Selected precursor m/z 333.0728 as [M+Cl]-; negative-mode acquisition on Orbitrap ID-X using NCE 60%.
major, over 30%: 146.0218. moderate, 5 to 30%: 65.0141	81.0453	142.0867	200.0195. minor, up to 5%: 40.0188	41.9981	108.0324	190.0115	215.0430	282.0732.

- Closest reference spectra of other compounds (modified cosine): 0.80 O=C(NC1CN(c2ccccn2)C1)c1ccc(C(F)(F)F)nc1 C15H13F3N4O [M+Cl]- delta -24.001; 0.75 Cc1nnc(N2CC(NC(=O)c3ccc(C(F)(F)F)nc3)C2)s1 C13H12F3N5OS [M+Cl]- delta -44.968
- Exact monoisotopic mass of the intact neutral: 298.1041
- Formulas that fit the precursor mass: C15H19FO3S (-1.7 ppm), C9H20FN4O2PS (+1.8 ppm), C12H17F3O5 (+2.0 ppm), C13H13F3N4O (-2.5 ppm), C8H16F2N6O2S (+3.5 ppm); 18 CHNOPSFCl formulas within 5 ppm
- MolecularFormula: C13H13F3N4O
- Major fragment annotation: 146.0218 C6H3F3N-, 81.0453 C4H5N2-, 65.0141 C3HN2-, 41.9981 CNO-, 40.0188 C2H2N-
- Structure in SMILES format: Cc1cc(C(=O)NC(C)c2ccc(C(F)(F)F)nc2)n[nH]1
